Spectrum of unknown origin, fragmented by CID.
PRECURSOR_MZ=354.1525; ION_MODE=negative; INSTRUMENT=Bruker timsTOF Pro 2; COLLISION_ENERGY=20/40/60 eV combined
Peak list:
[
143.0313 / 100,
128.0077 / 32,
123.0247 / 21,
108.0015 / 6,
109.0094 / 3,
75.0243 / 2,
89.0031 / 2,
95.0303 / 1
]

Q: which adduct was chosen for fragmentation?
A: [M-H]-
Q: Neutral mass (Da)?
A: 355.1595
Q: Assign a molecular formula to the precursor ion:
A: C18H22F2NO4-
Q: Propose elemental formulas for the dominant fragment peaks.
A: 143.0313 C7H5F2O-; 128.0077 C6H2F2O-; 123.0247 C7H4FO-; 108.0015 C6HFO-
Q: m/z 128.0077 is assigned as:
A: C6H2F2O-
Q: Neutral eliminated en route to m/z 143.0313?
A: C11H17NO3
Q: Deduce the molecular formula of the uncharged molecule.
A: C18H23F2NO4
Q: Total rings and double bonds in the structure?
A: 7
Q: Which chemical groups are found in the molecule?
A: amide, methoxy, benzene ring, aryl fluoride
Q: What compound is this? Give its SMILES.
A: CCOC1CC(NC(=O)c2c(F)ccc(OC)c2F)C12CCOCC2
